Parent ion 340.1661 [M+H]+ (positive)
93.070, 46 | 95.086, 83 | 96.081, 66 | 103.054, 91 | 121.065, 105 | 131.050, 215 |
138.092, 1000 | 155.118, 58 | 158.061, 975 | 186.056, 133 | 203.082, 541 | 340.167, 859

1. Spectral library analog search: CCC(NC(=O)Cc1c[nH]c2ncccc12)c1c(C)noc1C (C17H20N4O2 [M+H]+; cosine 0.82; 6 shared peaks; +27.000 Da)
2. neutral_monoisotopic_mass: 339.1583
3. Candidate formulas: C19H21N3O3 (+1.6 ppm), C16H25ClF3NO (+3.4 ppm), C9H19F6N7 (-5.3 ppm), C19H21F4N (-6.5 ppm), C7H18F5N9O (+10.0 ppm); 44 CHNOPSFCl formulas within 10 ppm
4. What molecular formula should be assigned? C19H21N3O3
5. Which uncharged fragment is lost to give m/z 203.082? C8H11NO
6. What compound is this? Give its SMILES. O=C1CC2(NC(=O)Cc3cc4ccccc4c(=O)[nH]3)CCCCC2N1
7. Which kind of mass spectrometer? Bruker timsTOF Pro 2
8. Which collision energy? 20/40/60 eV combined
9. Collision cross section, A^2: 175.0
